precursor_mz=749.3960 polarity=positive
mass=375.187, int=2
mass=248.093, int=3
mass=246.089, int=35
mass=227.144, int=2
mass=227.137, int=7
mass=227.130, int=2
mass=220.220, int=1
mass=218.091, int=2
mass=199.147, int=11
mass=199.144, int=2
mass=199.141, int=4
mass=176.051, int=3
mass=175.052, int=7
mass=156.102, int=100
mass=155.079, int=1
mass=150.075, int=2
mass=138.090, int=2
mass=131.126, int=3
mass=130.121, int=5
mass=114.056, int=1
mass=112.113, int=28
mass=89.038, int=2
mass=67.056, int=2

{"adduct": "[2M+H]+", "formula": "C19H26N4O4", "smiles": "c1(OC)ccccc1-c1noc(C(C)NC(=O)N2CCC(C(C)O)CC2)n1", "name": "4-(1-hydroxyethyl)-N-{1-[3-(2-methoxyphenyl)-1,2,4-oxadiazol-5-yl]ethyl}piperidine-1-carboxamide", "instrument": "Bruker timsTOF Pro 2", "collision_energy": "60 eV", "ccs": "265.3"}
